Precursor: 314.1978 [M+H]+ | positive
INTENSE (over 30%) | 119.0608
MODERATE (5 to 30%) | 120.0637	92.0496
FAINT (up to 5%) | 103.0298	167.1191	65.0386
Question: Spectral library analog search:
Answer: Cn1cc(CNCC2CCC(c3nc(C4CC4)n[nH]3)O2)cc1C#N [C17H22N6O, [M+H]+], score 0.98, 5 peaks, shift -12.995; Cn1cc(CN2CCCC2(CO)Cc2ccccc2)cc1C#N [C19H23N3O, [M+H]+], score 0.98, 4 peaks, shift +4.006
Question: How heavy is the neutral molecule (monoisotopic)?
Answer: 313.1903
Question: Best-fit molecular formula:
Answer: C17H23N5O
Question: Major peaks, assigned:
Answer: 119.0608 C7H7N2+; 92.0496 C6H6N+
Question: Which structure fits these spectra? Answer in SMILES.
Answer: Cn1cc(CNCC2CCCOC2c2ccnn2C)cc1C#N
Question: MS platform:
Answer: Bruker timsTOF Pro 2
Question: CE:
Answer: 40 eV
Question: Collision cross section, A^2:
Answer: 178.6
